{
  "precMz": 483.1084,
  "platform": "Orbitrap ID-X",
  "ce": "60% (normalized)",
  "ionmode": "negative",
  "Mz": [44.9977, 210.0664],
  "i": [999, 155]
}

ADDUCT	[M+HCOO]-
CANDIDATE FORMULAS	C17H22ClF3N4O2S (-0.5 ppm), C22H19ClN4O4 (+1.6 ppm), C12H20ClFN10O3S (-2.5 ppm), C11H17F6N8O2P (-3.3 ppm); 141 CHNOPSFCl formulas within 5 ppm
FORMULA	C22H19ClN4O4
PRECURSOR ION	C23H20ClN4O6-
RDBE	15
SMILES	COc1cc(CNc2cccc(-c3nc4ncccc4o3)c2)cc(Cl)c1OCC(N)=O
